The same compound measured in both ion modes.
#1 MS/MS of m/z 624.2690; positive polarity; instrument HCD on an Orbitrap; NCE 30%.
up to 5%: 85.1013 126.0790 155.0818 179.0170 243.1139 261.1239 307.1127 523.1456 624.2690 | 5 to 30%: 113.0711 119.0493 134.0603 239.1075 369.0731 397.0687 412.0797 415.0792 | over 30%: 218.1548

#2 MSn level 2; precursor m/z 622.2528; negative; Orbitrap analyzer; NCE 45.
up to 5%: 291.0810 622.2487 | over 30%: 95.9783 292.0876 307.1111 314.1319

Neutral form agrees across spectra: 623.2617 from 624.2690 as [M+H]+; 623.2601 from 622.2528 as [M-H]-.
1. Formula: C32H41N5O4S2
2. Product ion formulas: from the [M+H]+ precursor, 218.1548 C14H20NO+; 134.0603 C8H8NO+; 126.0790 C6H10N2O+; 119.0493 C8H7O+; 113.0711 C5H9N2O+
3. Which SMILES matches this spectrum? COc1cc(C)c(Sc2cnc(NC(=O)c3ccc(CNC(C)C(C)(C)C)cc3)s2)cc1C(=O)N1CCN(C(C)=O)CC1
